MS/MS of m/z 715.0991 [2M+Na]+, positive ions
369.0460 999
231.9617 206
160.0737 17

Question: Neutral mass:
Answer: 346.0558
Question: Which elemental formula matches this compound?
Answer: C15H14N4O2S2
Question: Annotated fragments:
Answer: 231.9617 C7H3N3NaOS2+
Question: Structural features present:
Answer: urea; furan; thiophene
Question: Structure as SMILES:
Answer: O=C(Nc1nnc(-c2ccsc2)s1)N(Cc1ccoc1)C1CC1
Question: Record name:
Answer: 1-cyclopropyl-1-[(furan-3-yl)methyl]-3-[5-(thiophen-3-yl)-1,3,4-thiadiazol-2-yl]urea
Question: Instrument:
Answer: Bruker timsTOF Pro 2
Question: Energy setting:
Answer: 40 eV
Question: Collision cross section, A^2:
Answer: 263.1
